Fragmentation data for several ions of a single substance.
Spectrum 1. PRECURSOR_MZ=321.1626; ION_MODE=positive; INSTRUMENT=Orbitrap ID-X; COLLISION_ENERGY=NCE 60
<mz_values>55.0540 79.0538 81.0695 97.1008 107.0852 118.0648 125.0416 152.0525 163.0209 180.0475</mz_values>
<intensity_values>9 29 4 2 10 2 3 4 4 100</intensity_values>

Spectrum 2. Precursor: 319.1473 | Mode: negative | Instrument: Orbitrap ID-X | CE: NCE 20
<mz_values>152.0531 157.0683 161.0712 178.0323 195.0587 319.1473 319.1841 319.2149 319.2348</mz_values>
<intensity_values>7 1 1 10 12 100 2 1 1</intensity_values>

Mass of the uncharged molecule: 320.1553 from 321.1626 as [M+H]+, 320.1546 from 319.1473 as [M-H]-.
{"formula": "C17H24N2O2S", "fragments": "from the [M-H]- precursor, 195.0587 C9H11N2OS-; 178.0323 C9H8NOS-; 152.0531 C8H10NS-", "smiles": "NC(=O)c1c(NC(=O)CCC2CCCC2)sc2c1CCCC2"}
